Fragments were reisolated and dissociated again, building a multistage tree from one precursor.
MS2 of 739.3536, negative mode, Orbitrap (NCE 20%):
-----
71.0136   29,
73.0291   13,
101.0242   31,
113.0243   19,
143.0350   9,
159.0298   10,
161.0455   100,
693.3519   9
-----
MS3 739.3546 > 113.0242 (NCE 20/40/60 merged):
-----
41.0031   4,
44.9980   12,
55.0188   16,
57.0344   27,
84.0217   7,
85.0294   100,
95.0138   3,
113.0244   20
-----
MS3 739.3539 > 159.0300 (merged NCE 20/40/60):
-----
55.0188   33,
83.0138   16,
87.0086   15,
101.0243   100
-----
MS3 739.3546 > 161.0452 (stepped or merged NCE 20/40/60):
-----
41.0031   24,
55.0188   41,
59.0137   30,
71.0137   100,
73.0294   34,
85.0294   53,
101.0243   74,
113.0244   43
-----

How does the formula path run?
C37H55O15- -(C32H50O12)-> C5H5O3-
C37H55O15- -(C31H48O10)-> C6H7O5-
C37H55O15- -(C31H46O10)-> C6H9O5-
ADDUCT	[M+HCOO]-
FORMULA	C36H54O13
NP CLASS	Terpenoids > Steroids
SMILES	COC1CC(OC2CCC3(C=O)C(CCC4C3CCC3(C)C(C5=CC(=O)OC5)CCC43O)C2)OC(C)C1OC1OC(CO)C(O)C(O)C1O
NAME	Boivinide c
REPORTED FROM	Strophanthus boivinii
